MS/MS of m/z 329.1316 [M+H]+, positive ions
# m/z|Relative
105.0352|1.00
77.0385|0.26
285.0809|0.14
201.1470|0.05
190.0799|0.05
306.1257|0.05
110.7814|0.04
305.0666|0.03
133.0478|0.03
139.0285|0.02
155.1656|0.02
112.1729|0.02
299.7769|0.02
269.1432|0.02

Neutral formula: C18H20N2O2S. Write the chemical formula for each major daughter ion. 285.0809 C16H15NO2S+, 77.0385 C6H5+. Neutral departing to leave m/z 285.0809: C2H6N. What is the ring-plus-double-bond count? 10. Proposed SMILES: CCNC(=O)c1c(NC(=O)c2ccccc2)sc2c1CCCC2. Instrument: Bruker timsTOF Pro 2. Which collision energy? 40 eV. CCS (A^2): 249.5.
